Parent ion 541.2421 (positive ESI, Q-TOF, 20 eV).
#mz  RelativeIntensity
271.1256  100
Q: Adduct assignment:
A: [2M+H]+
Q: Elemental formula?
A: C13H16F2N2O2
Q: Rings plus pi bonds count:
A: 6
